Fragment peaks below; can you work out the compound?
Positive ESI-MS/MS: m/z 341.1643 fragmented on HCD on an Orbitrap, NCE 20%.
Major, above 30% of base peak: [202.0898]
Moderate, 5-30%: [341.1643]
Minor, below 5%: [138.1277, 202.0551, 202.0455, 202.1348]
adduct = [M+H]+
precursor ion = C15H25N4O3S+
fragments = 202.0898 C9H16NO2S+
formula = C15H24N4O3S
rdbe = 6
smiles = COc1nccnc1N(C)CC1CCN(S(=O)(=O)C2CC2)CC1
